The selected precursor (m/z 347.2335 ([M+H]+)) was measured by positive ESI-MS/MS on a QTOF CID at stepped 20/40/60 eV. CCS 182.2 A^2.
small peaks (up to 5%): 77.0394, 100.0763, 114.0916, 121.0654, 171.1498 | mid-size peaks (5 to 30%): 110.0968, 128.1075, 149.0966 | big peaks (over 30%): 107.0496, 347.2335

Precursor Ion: C20H31N2O3+
Fragments: 149.0966 C10H13O+, 128.1075 C7H14NO+, 121.0654 C8H9O+, 114.0916 C6H12NO+, 110.0968 C7H12N+, 107.0496 C7H7O+
Diagnostic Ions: 107.0496 = hydroxybenzyl; 100.0763 = methylene-morpholinium; 77.0394 = phenyl
Formula: C20H30N2O3
Groups: amide; phenol; tertiary amine; benzene ring; piperidine; morpholine
Smiles: CN1CCC2(CC1)CN(C(=O)C(C)(C)Cc1ccc(O)cc1)CCO2
